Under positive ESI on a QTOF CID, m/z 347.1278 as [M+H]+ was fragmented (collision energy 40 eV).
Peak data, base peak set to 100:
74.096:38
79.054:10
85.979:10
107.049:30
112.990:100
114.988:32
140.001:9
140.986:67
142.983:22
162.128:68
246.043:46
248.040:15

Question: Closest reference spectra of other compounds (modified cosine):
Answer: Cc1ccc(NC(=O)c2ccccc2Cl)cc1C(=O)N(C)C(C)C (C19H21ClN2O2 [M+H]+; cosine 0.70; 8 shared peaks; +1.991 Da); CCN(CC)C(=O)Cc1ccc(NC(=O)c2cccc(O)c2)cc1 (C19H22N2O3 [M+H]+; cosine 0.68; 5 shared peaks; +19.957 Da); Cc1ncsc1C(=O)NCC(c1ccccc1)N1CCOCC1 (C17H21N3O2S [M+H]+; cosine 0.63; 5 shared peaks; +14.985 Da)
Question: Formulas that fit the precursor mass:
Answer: C10H18F4N6OS (+1.8 ppm), C17H19ClN4O2 (+2.5 ppm), C15H15FN6O3 (+4.5 ppm), C18H22N2OS2 (+9.2 ppm); 87 CHNOPSFCl formulas within 10 ppm
Question: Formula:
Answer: C17H19ClN4O2
Question: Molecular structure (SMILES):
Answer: C(=O)(NC(C(=O)N(CC)CC)c1ccccc1)c1ncncc1Cl
